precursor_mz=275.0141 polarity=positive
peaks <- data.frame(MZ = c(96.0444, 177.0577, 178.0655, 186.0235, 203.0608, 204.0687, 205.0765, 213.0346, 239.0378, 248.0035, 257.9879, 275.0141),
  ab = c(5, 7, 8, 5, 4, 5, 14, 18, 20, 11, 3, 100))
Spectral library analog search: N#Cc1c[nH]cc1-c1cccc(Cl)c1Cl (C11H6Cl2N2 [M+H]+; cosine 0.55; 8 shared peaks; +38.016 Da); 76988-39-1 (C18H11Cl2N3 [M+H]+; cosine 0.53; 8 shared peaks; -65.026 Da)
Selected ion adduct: [M+H]+
Elemental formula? C14H8Cl2N2
Assign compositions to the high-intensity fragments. 248.0035 C13H8Cl2N+; 239.0378 C14H8ClN2+; 213.0346 C13H8ClN+; 205.0765 C14H9N2+; 178.0655 C13H8N+
Report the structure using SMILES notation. N#CC(=Cc1cc(Cl)cc(Cl)c1)c1cccnc1
Instrument: Orbitrap ID-X
Collision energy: stepped or merged NCE 20/60
